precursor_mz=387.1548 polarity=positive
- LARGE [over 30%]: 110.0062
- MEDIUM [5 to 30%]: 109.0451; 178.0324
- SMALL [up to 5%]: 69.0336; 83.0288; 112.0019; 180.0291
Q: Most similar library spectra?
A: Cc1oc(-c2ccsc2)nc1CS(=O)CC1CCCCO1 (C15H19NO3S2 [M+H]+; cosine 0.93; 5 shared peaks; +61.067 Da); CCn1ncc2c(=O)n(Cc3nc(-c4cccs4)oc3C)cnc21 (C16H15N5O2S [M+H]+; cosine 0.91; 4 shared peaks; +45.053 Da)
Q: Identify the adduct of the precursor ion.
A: [M+H]+
Q: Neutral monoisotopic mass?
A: 386.1464
Q: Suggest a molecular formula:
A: C21H23FN2O2S
Q: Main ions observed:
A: 178.0324 C9H8NOS+; 109.0451 C7H6F+
Q: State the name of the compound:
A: N-[(4-fluorophenyl)methyl]-N-{[5-methyl-2-(thiophen-2-yl)-1,3-oxazol-4-yl]methyl}oxan-4-amine
Q: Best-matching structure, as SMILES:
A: Cc1oc(-c2cccs2)nc1CN(Cc1ccc(F)cc1)C1CCOCC1
Q: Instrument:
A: Bruker timsTOF Pro 2
Q: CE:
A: 60 eV
Q: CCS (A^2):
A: 192.3
